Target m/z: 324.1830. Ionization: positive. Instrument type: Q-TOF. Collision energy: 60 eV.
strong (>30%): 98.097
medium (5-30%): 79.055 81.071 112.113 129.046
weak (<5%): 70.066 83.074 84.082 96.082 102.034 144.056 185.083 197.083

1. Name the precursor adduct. [M+H]+
2. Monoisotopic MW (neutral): 323.1746
3. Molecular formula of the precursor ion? C18H22N5O+
4. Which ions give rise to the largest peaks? 197.083 C11H9N4+, 112.113 C7H14N+, 98.097 C6H12N+, 81.071 C6H9+, 79.055 C6H7+, 70.066 C4H8N+
5. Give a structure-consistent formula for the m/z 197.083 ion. C11H9N4+
6. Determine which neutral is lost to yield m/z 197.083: C7H13NO
7. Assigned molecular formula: C18H21N5O
8. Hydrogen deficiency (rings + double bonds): 11
9. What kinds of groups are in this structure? amide; nitrile; benzene ring
10. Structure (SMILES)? Cc1nnc(-c2cccc(C#N)c2)n1CC(=O)N1CCCCCC1
11. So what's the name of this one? 3-{4-[2-(azepan-1-yl)-2-oxoethyl]-5-methyl-4H-1,2,4-triazol-3-yl}benzonitrile
